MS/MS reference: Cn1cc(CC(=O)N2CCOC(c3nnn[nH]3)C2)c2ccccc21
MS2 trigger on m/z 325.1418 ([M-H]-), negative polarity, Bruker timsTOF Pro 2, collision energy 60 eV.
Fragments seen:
Product m/z	Relative [%]	Annotation
116.0501	8	C8H6N-
126.0666	16	C5H8N3O-
127.0412	25	C9H5N-
128.0493	9	C9H6N-
128.0551	4
142.0670	6	C10H8N-
154.0734	41	C5H8N5O-
155.0378	100
166.0663	28
167.0604	5	C11H7N2-
207.0937	9	C14H11N2-
223.0869	5	C14H11N2O-
